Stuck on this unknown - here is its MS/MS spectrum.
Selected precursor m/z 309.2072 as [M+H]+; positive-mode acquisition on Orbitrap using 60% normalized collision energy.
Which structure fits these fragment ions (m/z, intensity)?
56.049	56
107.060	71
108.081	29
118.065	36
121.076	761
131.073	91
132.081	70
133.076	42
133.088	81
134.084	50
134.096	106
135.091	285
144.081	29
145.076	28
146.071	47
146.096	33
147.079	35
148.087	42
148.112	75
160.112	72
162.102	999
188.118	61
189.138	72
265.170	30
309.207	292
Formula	C19H24N4
Smiles	Cc1cccc(N2CCN(c3ncnc4c3CCC4)CC2)c1C
Name	1-{5H,6H,7H-cyclopenta[d]pyrimidin-4-yl}-4-(2,3-dimethylphenyl)piperazine
